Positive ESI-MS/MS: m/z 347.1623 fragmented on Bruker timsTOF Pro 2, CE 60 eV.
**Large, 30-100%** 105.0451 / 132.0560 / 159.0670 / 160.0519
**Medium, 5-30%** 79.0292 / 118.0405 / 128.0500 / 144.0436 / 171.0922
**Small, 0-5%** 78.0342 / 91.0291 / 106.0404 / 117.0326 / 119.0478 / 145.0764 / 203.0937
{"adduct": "[M+H]+", "formula": "C19H18N6O", "smiles": "Cc1nn2cccnc2c1C(=O)NCCNc1ccc2ccccc2n1"}
